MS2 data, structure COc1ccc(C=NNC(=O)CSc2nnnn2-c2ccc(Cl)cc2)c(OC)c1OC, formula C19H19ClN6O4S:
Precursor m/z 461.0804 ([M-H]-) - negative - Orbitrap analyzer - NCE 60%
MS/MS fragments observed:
dominant: m/z 42.0092, 72.9746, 151.0056
intermediate: m/z 60.9746, 61.9876, 70.9828, 115.0293
